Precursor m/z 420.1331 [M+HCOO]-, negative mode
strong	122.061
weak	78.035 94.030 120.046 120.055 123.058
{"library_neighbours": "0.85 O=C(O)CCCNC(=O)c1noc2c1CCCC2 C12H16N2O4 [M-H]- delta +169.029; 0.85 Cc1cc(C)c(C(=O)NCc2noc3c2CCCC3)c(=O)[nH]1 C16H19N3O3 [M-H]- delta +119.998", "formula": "C19H22ClN3O3", "fragments": "122.061 C7H8NO-", "smiles": "c1(C(=O)N2CCOCC2)ccc(NCc2noc3c2CCCC3)cc1Cl", "instrument": "Bruker timsTOF Pro 2", "collision_energy": "40 eV", "ccs": "204.1"}
